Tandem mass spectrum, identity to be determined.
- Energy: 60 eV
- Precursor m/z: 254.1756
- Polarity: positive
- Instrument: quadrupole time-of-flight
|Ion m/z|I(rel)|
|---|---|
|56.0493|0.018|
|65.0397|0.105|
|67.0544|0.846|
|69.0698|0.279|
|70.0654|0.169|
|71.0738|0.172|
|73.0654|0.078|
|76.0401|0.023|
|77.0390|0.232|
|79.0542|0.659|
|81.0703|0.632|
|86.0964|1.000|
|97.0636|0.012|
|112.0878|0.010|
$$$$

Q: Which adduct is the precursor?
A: [M+H]+
Q: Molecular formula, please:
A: C14H23NO3
Q: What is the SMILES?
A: COC(=O)C(NC(=O)CC1C=CCC1)C(C)(C)C
Q: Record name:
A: methyl 2-[2-(cyclopent-2-en-1-yl)acetamido]-3,3-dimethylbutanoate
